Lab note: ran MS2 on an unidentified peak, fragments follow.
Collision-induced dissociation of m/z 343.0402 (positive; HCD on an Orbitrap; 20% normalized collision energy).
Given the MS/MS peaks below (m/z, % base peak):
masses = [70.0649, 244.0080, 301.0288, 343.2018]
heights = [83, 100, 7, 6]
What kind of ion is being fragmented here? [M+H]+
Which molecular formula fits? C12H15BrN4O3
Which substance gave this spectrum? N-(2-{3-[(5-bromopyrimidin-2-yl)oxy]pyrrolidin-1-yl}-2-oxoethyl)acetamide
Structure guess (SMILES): CC(=O)NCC(=O)N1CCC(Oc2ncc(Br)cn2)C1
